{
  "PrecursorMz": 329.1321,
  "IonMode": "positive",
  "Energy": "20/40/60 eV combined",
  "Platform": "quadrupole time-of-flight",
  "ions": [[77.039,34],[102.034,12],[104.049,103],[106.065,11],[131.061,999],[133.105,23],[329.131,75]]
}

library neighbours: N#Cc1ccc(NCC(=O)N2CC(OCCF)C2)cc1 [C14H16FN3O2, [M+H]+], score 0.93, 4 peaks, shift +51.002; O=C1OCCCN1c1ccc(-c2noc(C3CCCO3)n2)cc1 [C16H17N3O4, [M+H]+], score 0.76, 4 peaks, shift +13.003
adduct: [M+H]+
formula: C18H20N2O2S
fragments: 131.061 C8H7N2+; 104.049 C7H6N+; 77.039 C6H5+
smiles: CC(C)(C)c1ccc(S(=O)(=O)N(CC#N)c2ccccc2)cc1
name: 4-tert-butyl-N-(cyanomethyl)-N-phenylbenzene-1-sulfonamide
